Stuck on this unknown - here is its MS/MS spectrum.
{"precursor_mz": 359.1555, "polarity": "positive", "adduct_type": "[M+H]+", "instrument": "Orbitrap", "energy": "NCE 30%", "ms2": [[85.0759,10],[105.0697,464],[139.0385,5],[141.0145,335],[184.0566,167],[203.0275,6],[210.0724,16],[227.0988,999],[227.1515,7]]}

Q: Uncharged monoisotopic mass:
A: 358.1493
Q: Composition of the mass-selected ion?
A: C20H21F2N2O2+
Q: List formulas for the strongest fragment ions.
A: 227.0988 C11H13F2N2O+; 184.0566 C9H8F2NO+; 141.0145 C7H3F2O+; 105.0697 C8H9+
Q: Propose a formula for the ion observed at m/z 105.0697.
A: C8H9+
Q: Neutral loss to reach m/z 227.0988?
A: C9H8O
Q: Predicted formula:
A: C20H20F2N2O2
Q: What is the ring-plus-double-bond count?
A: 11
Q: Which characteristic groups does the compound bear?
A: amide, benzene ring, piperazine, aryl fluoride
Q: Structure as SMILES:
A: Cc1ccc(CC(=O)N2CCN(C(=O)c3ccc(F)cc3F)CC2)cc1
